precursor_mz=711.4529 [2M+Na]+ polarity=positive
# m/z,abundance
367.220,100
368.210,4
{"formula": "C18H28N6O", "fragments": "367.220 C18H28N6NaO+", "instrument": "Bruker timsTOF Pro 2", "collision_energy": "stepped 20/40/60 eV", "ccs": "267.5"}
